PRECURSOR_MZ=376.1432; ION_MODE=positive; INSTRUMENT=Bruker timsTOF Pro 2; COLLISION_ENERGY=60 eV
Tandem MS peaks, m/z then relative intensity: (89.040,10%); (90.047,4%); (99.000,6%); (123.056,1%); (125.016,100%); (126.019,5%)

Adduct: [M+H]+
Formula: C19H22ClN3O3
Smiles: Cc1nn(Cc2ccccc2Cl)c(C)c1C(=O)N1CCC(C(=O)O)CC1
